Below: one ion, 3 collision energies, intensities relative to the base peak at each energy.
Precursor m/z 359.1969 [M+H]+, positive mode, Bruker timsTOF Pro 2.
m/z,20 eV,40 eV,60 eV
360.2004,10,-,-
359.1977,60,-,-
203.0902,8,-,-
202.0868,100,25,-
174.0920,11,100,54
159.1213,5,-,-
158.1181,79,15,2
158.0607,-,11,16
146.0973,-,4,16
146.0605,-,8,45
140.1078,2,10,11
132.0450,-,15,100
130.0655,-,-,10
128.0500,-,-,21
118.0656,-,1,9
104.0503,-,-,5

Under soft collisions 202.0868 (C12H12NO2+) leads; under hard collisions 132.0450 (C8H6NO+) leads.
Q: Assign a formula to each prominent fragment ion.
202.0868 C12H12NO2+, 174.0920 C11H12NO+, 158.1181 C8H16NO2+, 158.0607 C10H8NO+, 146.0973 C10H12N+, 146.0605 C9H8NO+, 140.1078 C8H14NO+, 132.0450 C8H6NO+
Which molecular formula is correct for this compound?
C20H26N2O4
In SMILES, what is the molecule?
C1(CCC(=O)O)CCCCN1C(=O)CCC1Cc2ccccc2NC1=O
